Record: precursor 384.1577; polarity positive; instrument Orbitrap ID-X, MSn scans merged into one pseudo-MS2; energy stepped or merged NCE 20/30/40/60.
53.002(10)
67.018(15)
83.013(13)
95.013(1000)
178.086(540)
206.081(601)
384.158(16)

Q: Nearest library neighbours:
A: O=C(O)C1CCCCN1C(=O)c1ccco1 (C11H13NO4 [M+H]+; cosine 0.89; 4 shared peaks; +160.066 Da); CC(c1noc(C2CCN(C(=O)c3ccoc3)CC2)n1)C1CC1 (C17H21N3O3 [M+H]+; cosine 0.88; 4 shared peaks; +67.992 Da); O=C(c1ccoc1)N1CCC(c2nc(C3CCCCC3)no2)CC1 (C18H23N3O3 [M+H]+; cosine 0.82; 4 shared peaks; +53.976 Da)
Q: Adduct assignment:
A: [M+H]+
Q: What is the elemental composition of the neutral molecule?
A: C17H25N3O5S
Q: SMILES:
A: N1(C(=O)c2ccco2)CCCCC1C(=O)NCCN1CCS(=O)(=O)CC1
